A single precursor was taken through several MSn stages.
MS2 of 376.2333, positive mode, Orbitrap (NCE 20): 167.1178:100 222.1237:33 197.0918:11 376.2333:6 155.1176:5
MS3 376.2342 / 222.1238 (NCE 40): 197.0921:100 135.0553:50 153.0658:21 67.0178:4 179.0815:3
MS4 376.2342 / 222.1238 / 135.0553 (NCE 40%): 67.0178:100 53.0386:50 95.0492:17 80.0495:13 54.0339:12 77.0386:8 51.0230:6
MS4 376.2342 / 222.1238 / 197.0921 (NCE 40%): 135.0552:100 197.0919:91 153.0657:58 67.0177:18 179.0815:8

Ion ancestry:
C19H30N5O3+, minus C8H14N2O gives C11H16N3O2+, minus C4H9NO gives C7H7N2O+
Fragmented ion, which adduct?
[M+H]+
Anyone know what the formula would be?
C19H29N5O3
Enter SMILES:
CC1Cc2c(C(=O)N(C)Cc3c(C)nn(CCOC)c3C)n[nH]c2C(C)O1
